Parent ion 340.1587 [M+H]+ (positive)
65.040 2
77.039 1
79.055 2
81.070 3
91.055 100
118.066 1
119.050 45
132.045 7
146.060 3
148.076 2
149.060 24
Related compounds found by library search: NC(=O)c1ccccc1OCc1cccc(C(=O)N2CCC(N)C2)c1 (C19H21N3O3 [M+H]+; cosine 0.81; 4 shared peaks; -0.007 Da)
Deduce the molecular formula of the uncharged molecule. C17H25NO4S
Give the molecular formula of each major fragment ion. 149.060 C9H9O2+; 146.060 C9H8NO+; 132.045 C8H6NO+; 119.050 C8H7O+; 91.055 C7H7+
Do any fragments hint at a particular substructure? 91.055 = benzyl/tropylium
Does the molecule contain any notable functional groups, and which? ester; sulfone; methoxy; tertiary amine; benzene ring
What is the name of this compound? methyl 2-{[(2-methanesulfonylcyclohexyl)(methyl)amino]methyl}benzoate
Molecular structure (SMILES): COC(=O)c1ccccc1CN(C)C1CCCCC1S(C)(=O)=O
Which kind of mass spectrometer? Bruker timsTOF Pro 2
Which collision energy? 60 eV
